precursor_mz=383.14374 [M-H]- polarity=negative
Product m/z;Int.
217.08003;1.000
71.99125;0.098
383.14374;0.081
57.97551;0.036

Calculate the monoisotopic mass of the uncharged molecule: 384.1508
Which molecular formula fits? C21H24N2O3S
Can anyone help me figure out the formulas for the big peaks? 217.08003 C12H13N2S-
Detected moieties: carboxylic acid, amide, benzene ring, thiazole
Report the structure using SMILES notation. CC(C)c1ccc(-c2csc(NC(=O)C3C4CCC(C4)C3C(=O)O)n2)cc1
Name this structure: 3-({[4-(4-isopropylphenyl)-1,3-thiazol-2-yl]amino}carbonyl)bicyclo[2.2.1]heptane-2-carboxylic acid
Which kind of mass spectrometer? Orbitrap ID-X, MSn scans merged into one pseudo-MS2
CE: merged NCE 15/20/40/60
